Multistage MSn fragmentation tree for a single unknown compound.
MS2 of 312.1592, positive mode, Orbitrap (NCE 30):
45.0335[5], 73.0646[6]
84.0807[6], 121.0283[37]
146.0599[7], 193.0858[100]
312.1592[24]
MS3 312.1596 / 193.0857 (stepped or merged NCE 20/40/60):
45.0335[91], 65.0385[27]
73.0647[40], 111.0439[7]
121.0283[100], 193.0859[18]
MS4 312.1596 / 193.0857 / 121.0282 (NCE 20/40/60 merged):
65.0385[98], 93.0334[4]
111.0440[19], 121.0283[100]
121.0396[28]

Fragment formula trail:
C19H22NO3+, minus C8H9N gives C11H13O3+, minus C4H8O gives C7H5O2+
- By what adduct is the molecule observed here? [M+H]+
- Neutral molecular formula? C19H21NO3
- Annotation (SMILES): CCOCCOc1ccc(C(=O)N2CCc3ccccc32)cc1
